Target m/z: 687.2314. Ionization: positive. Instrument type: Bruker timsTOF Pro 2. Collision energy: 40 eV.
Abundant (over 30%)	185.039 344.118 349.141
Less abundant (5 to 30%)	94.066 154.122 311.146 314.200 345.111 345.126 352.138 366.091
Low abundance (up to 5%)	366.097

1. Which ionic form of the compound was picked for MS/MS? [2M+H]+
2. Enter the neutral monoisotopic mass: 343.1103
3. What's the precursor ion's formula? C32H35N10O4S2+
4. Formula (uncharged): C16H17N5O2S
5. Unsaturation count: 11
6. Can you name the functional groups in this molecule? sulfonamide, benzene ring, pyrazole
7. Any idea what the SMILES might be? c1(-c2ccccc2)cc(NS(=O)(=O)c2cnn(C3CCC3)c2)[nH]n1
